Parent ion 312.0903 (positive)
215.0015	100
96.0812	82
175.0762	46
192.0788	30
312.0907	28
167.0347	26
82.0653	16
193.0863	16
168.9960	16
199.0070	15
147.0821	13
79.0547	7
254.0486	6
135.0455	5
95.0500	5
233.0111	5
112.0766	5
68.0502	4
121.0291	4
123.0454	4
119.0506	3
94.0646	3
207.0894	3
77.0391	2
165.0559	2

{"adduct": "[M+H]+", "candidate_formulas": "C11H19Cl2F4N (-0.1 ppm), C14H17NO5S (+0.9 ppm), C12H19F2NO2S2 (+1.6 ppm); 54 CHNOPSFCl formulas within 10 ppm", "formula": "C14H17NO5S", "diagnostic_ions": "135.0455 = methylenedioxybenzyl or methoxybenzoyl", "rdbe": "7", "name": "4-[cyclopropyl(prop-2-en-1-yl)sulfamoyl]-3-methoxybenzoic acid", "smiles": "C=CCN(C1CC1)S(=O)(=O)c1ccc(C(=O)O)cc1OC", "instrument": "Bruker timsTOF Pro 2", "collision_energy": "20 eV", "ccs": "163.8"}
